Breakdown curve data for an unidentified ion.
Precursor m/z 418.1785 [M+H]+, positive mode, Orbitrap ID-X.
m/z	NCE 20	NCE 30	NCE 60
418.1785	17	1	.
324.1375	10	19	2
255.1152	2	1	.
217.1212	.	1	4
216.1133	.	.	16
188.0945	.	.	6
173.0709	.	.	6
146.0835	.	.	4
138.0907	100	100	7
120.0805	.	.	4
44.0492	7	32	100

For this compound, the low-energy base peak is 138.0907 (C8H12NO+) and the high-energy base peak is 44.0492 (C2H6N+).
1. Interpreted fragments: 324.1375 C15H22N3O3S+; 216.1133 C12H14N3O+; 138.0907 C8H12NO+; 44.0492 C2H6N+
2. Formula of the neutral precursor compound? C21H27N3O4S
3. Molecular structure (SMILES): CCCS(=O)(=O)N1CCc2ccc(NC(=O)NCCOc3ccccc3)cc2C1
